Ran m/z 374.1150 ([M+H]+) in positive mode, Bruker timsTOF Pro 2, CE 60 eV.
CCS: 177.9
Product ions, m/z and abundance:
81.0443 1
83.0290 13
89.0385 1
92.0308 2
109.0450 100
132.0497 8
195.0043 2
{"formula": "C16H18F3N3O2S", "smiles": "O=S(=O)(c1cnn(CC(F)F)c1)N(Cc1ccc(F)cc1)CC1CC1", "name": "N-(cyclopropylmethyl)-1-(2,2-difluoroethyl)-N-[(4-fluorophenyl)methyl]-1H-pyrazole-4-sulfonamide"}
